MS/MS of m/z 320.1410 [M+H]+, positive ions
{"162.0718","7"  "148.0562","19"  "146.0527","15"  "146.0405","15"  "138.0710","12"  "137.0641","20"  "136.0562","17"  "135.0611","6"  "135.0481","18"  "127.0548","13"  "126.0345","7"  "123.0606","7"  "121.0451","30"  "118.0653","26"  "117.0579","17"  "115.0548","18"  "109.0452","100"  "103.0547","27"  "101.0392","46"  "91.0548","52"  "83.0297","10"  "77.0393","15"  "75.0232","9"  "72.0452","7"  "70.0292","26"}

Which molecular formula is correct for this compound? C16H18FN3O3. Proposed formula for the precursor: C16H19FN3O3+. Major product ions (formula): 121.0451 C8H6F+; 118.0653 C8H8N+; 109.0452 C7H6F+; 103.0547 C8H7+; 70.0292 C3H4NO+. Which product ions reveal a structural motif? 109.0452 = fluorobenzyl. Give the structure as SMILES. Cc1noc(C)c1NC(=O)N1CCOC(c2ccccc2F)C1. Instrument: Bruker timsTOF Pro 2. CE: 60 eV. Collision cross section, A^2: 176.3.
